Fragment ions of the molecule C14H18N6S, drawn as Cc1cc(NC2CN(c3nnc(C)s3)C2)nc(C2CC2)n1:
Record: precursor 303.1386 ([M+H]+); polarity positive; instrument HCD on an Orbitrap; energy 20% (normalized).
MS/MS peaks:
M/Z = 98.0599 150.1023 154.0430 176.1181 188.1181 303.1375
rel_int = 0.04 0.13 0.18 0.05 0.19 1.00
label = - [C8H12N3+] [C6H8N3S+] [C10H14N3+] [C11H14N3+] [C14H19N6S+]
